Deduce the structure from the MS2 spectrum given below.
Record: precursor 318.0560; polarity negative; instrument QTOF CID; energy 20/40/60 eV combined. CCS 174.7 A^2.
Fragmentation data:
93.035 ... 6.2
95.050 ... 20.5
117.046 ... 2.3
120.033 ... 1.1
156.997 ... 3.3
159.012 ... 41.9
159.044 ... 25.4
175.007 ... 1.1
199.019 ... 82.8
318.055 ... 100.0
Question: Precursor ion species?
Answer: [M-H]-
Question: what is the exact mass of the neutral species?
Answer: 319.0627
Question: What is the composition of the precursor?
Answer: C14H12N3O4S-
Question: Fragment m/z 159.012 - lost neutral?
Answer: C8H5N3O
Question: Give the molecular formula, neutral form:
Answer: C14H13N3O4S
Question: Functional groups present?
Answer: sulfonamide; benzene ring; furan
Question: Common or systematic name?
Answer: 2,5-dimethyl-N-(5-phenyl-1,3,4-oxadiazol-2-yl)furan-3-sulfonamide
Question: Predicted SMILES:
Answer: Cc1cc(S(=O)(=O)Nc2nnc(-c3ccccc3)o2)c(C)o1
